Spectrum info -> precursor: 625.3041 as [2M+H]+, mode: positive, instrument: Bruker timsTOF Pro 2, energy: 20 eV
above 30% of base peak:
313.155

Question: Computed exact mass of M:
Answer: 312.1474
Question: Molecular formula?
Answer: C18H20N2O3
Question: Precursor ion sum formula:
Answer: C36H41N4O6+
